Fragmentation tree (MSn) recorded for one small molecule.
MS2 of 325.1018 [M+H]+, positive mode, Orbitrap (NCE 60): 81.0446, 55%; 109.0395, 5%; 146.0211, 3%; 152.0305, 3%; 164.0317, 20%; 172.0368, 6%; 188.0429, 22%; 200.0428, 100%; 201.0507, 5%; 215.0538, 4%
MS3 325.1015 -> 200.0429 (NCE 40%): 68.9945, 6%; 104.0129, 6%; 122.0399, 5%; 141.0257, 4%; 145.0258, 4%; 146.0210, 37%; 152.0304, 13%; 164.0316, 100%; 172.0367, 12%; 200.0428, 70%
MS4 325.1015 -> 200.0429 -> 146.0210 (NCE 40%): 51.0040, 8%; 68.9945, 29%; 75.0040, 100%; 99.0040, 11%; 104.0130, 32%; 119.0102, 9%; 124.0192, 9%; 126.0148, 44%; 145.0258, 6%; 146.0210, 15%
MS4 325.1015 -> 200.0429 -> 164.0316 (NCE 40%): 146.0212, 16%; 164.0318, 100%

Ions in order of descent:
C13H12F3N6O+ -(C5H7N3O)-> C8H5F3N3+ -(C2H2N2)-> C6H3F3N+
Formula: C13H11F3N6O
Smiles: O=C(Cn1ccnc1)NCc1nnc2cc(C(F)(F)F)ccn12
